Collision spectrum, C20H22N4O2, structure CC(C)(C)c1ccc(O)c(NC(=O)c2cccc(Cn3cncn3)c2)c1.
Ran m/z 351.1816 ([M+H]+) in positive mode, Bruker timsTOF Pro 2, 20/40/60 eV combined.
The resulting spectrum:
peak_mz: [89.039, 90.047, 118.042, 131.061, 152.062, 153.070, 158.071, 180.081, 181.065, 186.067, 197.084, 198.091, 208.076, 209.062, 225.079, 226.087, 264.138, 282.149, 295.119, 351.182]
rel: [0.316, 0.763, 0.588, 0.032, 0.053, 0.097, 0.063, 0.052, 0.123, 1.000, 0.037, 0.065, 0.064, 0.163, 0.045, 0.677, 0.025, 0.317, 0.277, 0.383]
ion: ["C7H5+", "C7H6+", null, null, null, null, "C9H8N3+", "C13H10N+", null, "C10H8N3O+", null, "C13H12NO+", "C14H10NO+", "C14H9O2+", null, "C14H12NO2+", "C18H18NO+", "C18H20NO2+", "C16H15N4O2+", "C20H23N4O2+"]
